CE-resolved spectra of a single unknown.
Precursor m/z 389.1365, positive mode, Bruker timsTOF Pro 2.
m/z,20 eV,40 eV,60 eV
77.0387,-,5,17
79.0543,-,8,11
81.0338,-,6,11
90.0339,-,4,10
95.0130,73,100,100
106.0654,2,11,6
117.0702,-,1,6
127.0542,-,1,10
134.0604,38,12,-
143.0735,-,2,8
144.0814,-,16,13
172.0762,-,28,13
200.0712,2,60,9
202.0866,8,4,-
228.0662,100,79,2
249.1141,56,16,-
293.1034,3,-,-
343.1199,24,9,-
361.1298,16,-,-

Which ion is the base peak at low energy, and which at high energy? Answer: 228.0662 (C13H10NO3+) and 95.0130 (C5H3O2+), respectively.
adduct: [M+H]+
fragments: 228.0662 C13H10NO3+; 200.0712 C12H10NO2+; 172.0762 C11H10NO+; 144.0814 C10H10N+; 134.0604 C8H8NO+; 106.0654 C7H8N+; 95.0130 C5H3O2+; 79.0543 C6H7+
formula: C20H16N6O3
smiles: Cc1ccc(C(=O)Nc2cccc(-n3cnnn3)c2)cc1NC(=O)c1ccco1
